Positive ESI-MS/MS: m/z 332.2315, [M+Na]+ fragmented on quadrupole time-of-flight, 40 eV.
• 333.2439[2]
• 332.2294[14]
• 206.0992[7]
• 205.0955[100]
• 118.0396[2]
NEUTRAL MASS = 309.2416
CANDIDATE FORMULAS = C14H32FN3O3 (-1.6 ppm), C17H31N3O2 (+2.1 ppm), C12H32ClN7 (+4.9 ppm), C12H29F2N7 (-9.6 ppm); 6 CHNOPSFCl formulas within 10 ppm
FORMULA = C17H31N3O2
RDBE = 4
SMILES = CCN(C(=O)NCC1CCCN(C(C)=O)C1)C1CC(C)(C)C1
